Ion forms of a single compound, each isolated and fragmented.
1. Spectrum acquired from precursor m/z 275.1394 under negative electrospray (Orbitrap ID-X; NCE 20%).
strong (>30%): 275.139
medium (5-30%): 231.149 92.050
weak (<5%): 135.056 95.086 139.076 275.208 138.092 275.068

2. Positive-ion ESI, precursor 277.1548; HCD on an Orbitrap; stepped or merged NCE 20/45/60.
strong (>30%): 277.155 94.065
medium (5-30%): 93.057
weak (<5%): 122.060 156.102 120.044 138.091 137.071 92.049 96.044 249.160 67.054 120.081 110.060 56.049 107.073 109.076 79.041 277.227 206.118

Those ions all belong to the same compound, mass 276.1467 from 275.1394 as [M-H]-, 276.1475 from 277.1548 as [M+H]+.
FORMULA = C15H20N2O3
FRAGMENTS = from the [M+H]+ precursor, 156.102 C8H14NO2+; 122.060 C7H8NO+; 94.065 C6H8N+; 93.057 C6H7N+
SMILES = Cc1cc(C(=O)N2CCC(CCC(=O)O)CC2)ccn1
